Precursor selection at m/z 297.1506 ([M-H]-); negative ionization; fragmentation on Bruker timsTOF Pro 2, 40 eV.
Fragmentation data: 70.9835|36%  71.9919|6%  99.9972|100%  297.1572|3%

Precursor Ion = C12H21N6OS-
Formula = C12H22N6OS
Smiles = C1N(CCNC(=O)Nc2cnns2)CCN(C)C1(C)C
